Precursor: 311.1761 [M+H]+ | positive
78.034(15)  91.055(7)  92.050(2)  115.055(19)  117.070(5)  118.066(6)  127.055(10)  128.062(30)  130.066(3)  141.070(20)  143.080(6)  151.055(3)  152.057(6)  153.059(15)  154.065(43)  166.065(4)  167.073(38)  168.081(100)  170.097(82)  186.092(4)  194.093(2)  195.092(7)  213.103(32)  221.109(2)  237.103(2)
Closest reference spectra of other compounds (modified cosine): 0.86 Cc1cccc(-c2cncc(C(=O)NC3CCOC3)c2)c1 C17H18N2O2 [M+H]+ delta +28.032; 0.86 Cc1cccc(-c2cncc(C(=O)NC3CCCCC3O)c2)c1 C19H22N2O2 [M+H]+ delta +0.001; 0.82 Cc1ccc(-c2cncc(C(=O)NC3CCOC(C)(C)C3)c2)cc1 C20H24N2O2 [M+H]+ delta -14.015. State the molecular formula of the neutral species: C19H22N2O2. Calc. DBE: 10. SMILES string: COCC(NC(=O)c1cncc(-c2cccc(C)c2)c1)C1CC1. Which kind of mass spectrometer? Bruker timsTOF Pro 2. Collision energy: 60 eV. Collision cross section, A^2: 186.7.
